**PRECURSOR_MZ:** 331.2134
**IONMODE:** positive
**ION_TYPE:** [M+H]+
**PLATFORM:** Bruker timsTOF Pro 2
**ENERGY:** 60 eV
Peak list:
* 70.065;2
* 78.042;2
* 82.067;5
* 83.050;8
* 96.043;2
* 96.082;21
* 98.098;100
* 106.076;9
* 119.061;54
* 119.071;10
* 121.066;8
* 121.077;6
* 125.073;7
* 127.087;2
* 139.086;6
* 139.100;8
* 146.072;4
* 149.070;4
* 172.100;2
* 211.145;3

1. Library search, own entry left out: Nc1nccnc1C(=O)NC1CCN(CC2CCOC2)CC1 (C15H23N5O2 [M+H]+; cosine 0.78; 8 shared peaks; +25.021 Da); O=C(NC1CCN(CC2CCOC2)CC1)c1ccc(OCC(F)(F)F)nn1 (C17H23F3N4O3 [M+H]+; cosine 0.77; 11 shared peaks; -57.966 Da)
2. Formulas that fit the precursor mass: C18H26N4O2 (+1.7 ppm), C15H27FN4O3 (-1.8 ppm), C17H31ClN2O2 (-3.9 ppm); 20 CHNOPSFCl formulas within 10 ppm
3. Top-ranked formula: C18H26N4O2
4. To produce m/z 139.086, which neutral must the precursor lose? C11H16N2O
5. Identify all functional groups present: amide, tertiary amine, piperidine, pyrimidine
6. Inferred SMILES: O=C(NC1CCN(CC2CCOC2)CC1)c1ccnc(C2CC2)n1
